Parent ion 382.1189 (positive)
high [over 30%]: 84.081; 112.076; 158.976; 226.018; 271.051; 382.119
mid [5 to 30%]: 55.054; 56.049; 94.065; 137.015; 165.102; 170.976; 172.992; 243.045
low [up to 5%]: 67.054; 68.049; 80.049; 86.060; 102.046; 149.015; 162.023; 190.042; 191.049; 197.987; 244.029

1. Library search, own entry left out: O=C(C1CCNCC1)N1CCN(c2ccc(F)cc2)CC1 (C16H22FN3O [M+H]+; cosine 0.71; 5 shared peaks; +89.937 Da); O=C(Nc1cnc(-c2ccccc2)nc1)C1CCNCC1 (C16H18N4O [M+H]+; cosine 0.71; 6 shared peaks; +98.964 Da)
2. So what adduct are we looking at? [M+H]+
3. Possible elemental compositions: C18H18F3N3OS (-1.7 ppm), C17H21Cl2N5O (-1.8 ppm), C11H23F3N3O4PS (+4.5 ppm); 68 CHNOPSFCl formulas within 5 ppm
4. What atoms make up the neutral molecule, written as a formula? C17H21Cl2N5O
5. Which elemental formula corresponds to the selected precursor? C17H22Cl2N5O+
6. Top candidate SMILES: O=C(NCc1cn(CCc2cc(Cl)ccc2Cl)nn1)C1CCNCC1
7. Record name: N-({1-[2-(2,5-dichlorophenyl)ethyl]-1H-1,2,3-triazol-4-yl}methyl)piperidine-4-carboxamide
8. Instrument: Orbitrap ID-X
9. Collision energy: merged NCE 20/30/60
